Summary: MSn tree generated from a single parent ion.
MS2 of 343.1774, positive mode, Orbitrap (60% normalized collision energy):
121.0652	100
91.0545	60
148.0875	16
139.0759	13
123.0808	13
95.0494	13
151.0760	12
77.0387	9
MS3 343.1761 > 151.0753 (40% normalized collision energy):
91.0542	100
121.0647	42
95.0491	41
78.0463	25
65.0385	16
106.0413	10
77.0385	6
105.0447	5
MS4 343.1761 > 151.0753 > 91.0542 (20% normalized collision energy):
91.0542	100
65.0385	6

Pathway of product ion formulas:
C18H23N4O3+ -(C9H12N4O)-> C9H11O2+ -(C2H4O2)-> C7H7+
adduct	[M+H]+
formula	C18H22N4O3
smiles	COc1ccc(OC)c(CNC(=O)c2ccnc(N3CCCC3)n2)c1
